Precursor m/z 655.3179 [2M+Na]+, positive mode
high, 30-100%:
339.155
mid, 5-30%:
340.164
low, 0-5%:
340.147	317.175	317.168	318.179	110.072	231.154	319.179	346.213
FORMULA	C15H20N6O2
PRECURSOR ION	C30H40N12NaO4+
FRAGMENTS	339.155 C15H20N6NaO2+
SMILES	CCCn1nc(C(=O)NC(C)c2nnc3n2CCC3)ccc1=O
INSTRUMENT	Bruker timsTOF Pro 2
COLLISION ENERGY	40 eV
CCS	257.3
